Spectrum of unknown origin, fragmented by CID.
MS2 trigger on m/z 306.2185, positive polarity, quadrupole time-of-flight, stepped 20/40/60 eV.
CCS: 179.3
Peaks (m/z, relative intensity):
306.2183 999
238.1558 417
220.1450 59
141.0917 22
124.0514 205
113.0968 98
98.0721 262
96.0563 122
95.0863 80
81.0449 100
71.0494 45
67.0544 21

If [M+H]+ is correct, the neutral compound is 306.2185 - 1.0073 = 305.2112 Da.
Candidates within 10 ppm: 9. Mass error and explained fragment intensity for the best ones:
C10H27N9S +0.7 ppm, 93%
C14H28FN3O3 -0.8 ppm, 93%
C15H32NO3P -2.5 ppm, 100%
C17H27N3O2 +2.9 ppm, 100%
Parsimony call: C17H27N3O2 (+2.9 ppm, RDBE 6) beats C15H32NO3P, which covers the fragments equally but needs more heteroatom kinds.
Fragments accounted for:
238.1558 C12H20N3O2+, loss of C5H8
124.0514 C5H6N3O+, loss of C12H22O
113.0968 C7H13O+, loss of C10H15N3O
98.0721 C4H8N3+, loss of C13H20O2
96.0563 C4H6N3+, loss of C13H22O2
95.0863 C7H11+, loss of C10H17N3O2
81.0449 C4H5N2+, loss of C13H23NO2
Parts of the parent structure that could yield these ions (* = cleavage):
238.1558 *n1ncc(NC(=O)C2CCCOC2CC)c1C
124.0514 *C(=O)Nc1cnn(*)c1C
113.0968 *C1CCCOC1CC
98.0721 *Nc1cnn(*)c1C
Conclusion: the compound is C(C)C1OCCCC1C(=O)Nc1cnn(C2CCCC2)c1C, formula C17H27N3O2.
